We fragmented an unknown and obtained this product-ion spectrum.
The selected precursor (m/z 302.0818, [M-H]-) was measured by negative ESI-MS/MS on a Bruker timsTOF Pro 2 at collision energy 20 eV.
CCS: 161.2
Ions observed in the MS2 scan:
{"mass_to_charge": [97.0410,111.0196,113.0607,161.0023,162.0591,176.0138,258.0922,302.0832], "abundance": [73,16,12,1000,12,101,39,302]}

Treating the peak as [M-H]- leaves a neutral of 302.0818 + 1.0073 = 303.0891 Da.
Accurate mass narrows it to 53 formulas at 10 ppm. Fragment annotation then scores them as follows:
C9H11F2N7O3 -0.2 ppm, 100%
C11H17N3O5S +0.6 ppm, 100%
C13H14N5O2P +1.9 ppm, 100%
C10H15FN5O3P -1.9 ppm, 100%
Fragment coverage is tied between C11H17N3O5S and C9H11F2N7O3; the assignment is C11H17N3O5S (+0.6 ppm, RDBE 5).
Explained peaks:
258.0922 C10H16N3O3S-, loss of carbon dioxide (CO2)
176.0138 C4H6N3O3S-, loss of C7H10O2
161.0023 C4H5N2O3S-, loss of C7H11NO2
97.0410 C4H5N2O-, loss of C7H11NO4S
Bond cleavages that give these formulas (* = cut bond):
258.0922 *C1(CC)CCCN1S(=O)(=O)c1c(N)noc1C
176.0138 *N(*)S(=O)(=O)c1c(N)noc1C
161.0023 *S(=O)(=O)c1c(N)noc1C
97.0410 *c1c(N)noc1C
On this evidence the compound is 1-[(3-amino-5-methyl-1,2-oxazol-4-yl)sulfonyl]-2-ethylpyrrolidine-2-carboxylic acid (C11H17N3O5S), SMILES CCC1(C(=O)O)CCCN1S(=O)(=O)c1c(N)noc1C.
